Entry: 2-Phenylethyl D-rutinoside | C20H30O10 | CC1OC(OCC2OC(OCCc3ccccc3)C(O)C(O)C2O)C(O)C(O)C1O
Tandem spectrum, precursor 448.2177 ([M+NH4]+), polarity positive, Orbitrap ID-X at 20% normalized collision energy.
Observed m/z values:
#Peak m/z	Relative intensity
71.0489	223
75.0438	42
83.0489	43
85.0282	796
97.0282	22
103.0390	28
111.0440	54
127.0389	88
129.0545	999
145.0496	134
146.0807	23
147.0653	496
163.0603	53
164.0919	231
225.0757	23
255.0871	52
273.0980	59
285.1344	39
302.1616	25
309.1194	94
